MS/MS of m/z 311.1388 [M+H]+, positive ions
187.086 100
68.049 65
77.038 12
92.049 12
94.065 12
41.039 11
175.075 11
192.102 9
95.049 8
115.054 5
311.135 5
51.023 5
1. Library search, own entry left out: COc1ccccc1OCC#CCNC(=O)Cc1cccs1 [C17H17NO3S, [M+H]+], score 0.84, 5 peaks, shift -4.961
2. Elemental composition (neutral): C18H18N2O3
3. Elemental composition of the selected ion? C18H19N2O3+
4. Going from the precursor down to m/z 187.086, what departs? C7H8O2
5. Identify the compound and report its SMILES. COc1ccccc1OCC#CCNC(=O)Nc1ccccc1
6. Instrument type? Orbitrap ID-X, MSn scans merged into one pseudo-MS2
7. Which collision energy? stepped or merged NCE 15/20/40/60
